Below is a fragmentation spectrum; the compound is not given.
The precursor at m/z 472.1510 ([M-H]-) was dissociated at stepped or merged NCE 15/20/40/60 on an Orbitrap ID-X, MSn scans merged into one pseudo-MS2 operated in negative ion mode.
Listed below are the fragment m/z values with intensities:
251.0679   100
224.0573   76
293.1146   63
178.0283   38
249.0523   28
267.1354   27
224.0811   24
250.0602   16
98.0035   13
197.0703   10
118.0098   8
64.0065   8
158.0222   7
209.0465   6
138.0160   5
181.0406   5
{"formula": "C22H19F4N7O", "smiles": "CC(C)n1nc(-c2ccc(NC(=O)Nc3cc(C(F)(F)F)ccc3F)cc2)c2c(N)ncnc21", "name": "AD80"}
